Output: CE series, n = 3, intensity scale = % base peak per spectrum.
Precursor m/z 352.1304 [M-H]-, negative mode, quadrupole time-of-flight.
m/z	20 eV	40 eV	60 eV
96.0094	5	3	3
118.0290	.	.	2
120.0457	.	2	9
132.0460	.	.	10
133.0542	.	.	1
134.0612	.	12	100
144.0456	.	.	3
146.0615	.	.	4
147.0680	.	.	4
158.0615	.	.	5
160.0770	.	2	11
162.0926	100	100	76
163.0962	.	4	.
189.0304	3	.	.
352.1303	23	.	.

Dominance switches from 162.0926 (C10H12NO-) to 134.0612 (C8H8NO-) across the collision energy range.
Formula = C19H19N3O4
Smiles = CC1CCN(C(=O)CCc2nc(-c3ccco3)no2)c2c(O)cccc21
Name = 3-[3-(furan-2-yl)-1,2,4-oxadiazol-5-yl]-1-(8-hydroxy-4-methyl-1,2,3,4-tetrahydroquinolin-1-yl)propan-1-one
